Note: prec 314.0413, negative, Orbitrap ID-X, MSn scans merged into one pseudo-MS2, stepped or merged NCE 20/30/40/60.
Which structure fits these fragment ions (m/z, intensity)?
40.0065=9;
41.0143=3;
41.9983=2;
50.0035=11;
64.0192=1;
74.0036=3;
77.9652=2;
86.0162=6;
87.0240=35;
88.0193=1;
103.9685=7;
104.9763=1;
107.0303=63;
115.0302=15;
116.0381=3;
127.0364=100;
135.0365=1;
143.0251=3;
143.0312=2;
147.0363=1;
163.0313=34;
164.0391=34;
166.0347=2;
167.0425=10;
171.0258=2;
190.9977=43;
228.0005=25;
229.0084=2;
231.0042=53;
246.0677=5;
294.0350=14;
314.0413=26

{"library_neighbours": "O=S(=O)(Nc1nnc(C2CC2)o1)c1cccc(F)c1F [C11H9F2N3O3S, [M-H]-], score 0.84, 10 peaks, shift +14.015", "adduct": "[M-H]-", "formula": "C12H11F2N3O3S", "fragments": "127.0364 C7H5F2-; 107.0303 C7H4F-; 87.0240 C7H3-", "smiles": "Cc1cc(F)c(S(=O)(=O)Nc2nnc(C3CC3)o2)cc1F"}
